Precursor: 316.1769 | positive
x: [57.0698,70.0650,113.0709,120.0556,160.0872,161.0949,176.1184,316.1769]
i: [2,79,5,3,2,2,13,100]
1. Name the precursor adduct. [M+H]+
2. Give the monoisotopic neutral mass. 315.1695
3. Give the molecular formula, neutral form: C16H21N5O2
4. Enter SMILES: CC(C)(C)c1cn2nc(C(=O)N3CCCC3C(N)=O)ccc2n1
5. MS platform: Orbitrap ID-X
6. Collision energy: stepped or merged NCE 20/45/60
